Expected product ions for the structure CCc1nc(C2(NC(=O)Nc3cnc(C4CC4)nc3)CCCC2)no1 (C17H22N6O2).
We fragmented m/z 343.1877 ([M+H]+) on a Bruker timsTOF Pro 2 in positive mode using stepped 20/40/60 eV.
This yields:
108.056	6.7 <C5H6N3+>
109.076	9.7 <C6H9N2+>
134.035	16.6 <C6H4N3O+>
136.087	10.8 <C7H10N3+>
162.067	100.0 <C8H8N3O+>
165.102	20.2 <C9H13N2O+>
182.129	12.3 <C9H16N3O+>
343.188	15.0 <C17H23N6O2+>
Ion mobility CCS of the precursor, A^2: 189.6
